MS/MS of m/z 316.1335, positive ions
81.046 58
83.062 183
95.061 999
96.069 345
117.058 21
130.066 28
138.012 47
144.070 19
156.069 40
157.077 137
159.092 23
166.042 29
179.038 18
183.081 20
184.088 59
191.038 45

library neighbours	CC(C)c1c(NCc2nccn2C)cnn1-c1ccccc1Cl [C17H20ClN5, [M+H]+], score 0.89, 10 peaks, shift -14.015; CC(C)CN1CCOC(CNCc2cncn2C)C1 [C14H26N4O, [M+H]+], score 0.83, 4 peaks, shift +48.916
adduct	[M+H]+
formula	C16H18ClN5
fragments	96.069 C5H8N2+, 95.061 C5H7N2+, 83.062 C4H7N2+
smiles	CCc1c(NCc2cncn2C)cnn1-c1ccccc1Cl
instrument	Bruker timsTOF Pro 2
collision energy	60 eV
ccs	173.2
